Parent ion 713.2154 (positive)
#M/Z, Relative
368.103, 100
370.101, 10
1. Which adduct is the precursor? [2M+Na]+
2. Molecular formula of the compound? C19H20ClNO3
3. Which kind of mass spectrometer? Bruker timsTOF Pro 2
4. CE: 20/40/60 eV combined
5. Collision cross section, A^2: 269.6
